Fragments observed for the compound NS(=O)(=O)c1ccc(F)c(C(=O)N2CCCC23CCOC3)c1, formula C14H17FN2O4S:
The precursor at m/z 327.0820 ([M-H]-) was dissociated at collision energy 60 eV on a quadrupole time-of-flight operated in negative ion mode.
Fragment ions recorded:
Product m/z | 61.971 | 63.962 | 77.966 | 79.981 | 90.035 | 110.016 | 110.039 | 110.041 | 111.025 | 118.030 | 174.001 | 174.005
Relative intensity | 4 | 3 | 44 | 100 | 33 | 20 | 5 | 5 | 9 | 4 | 7 | 5
ann | NOS- | O2S- | NO2S- | H2NO2S- | C6H4N- | - | - | C6H5FN- | - | C7H4NO- | - | C6H5FNO2S-
Ion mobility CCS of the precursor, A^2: 179.3
